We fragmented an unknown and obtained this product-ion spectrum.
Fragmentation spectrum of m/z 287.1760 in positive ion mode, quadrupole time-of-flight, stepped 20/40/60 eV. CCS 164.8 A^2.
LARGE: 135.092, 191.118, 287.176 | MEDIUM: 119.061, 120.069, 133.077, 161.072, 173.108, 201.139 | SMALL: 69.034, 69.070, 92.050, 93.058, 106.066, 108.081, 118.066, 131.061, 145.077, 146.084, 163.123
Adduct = [M+H]+
Formula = C17H22N2O2
Smiles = CC1CN(C(=O)CCC2CC2)c2ccccc2N(C)C1=O
